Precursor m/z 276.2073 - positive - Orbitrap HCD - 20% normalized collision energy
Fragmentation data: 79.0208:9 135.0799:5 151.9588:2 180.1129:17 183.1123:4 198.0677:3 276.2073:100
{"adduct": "[M+H-H2O]+", "formula": "C16H27N3O2", "groups": "carboxylic acid, primary amine, imidazole", "smiles": "CC1CCC(n2cnc(CC(CCCN)C(=O)O)c2)CC1"}
